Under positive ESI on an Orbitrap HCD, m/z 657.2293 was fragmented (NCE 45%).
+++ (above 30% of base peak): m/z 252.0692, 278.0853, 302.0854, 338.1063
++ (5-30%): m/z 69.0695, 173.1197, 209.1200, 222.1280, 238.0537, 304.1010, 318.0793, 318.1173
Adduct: [M]+
Formula: C33H41N2O8S2+
Smiles: O=S(=O)(O)c1ccc2c(c1)C(C)(C)C(=CC=CC=CC1=[N+](CCCCCC(=O)O)c3ccc(S(=O)(=O)O)cc3C1(C)C)N2CC
